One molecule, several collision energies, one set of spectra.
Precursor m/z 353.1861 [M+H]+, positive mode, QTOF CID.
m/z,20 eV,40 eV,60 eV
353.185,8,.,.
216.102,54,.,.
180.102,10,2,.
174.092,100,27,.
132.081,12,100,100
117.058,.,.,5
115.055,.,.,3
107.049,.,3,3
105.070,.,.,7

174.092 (C11H12NO+) dominates at low energy and 132.081 (C9H10N+) at high energy.
Formula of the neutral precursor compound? C21H24N2O3
Tentative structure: CC(=O)N1CCc2ccccc2C1CC(=O)N(C)Cc1cccc(O)c1
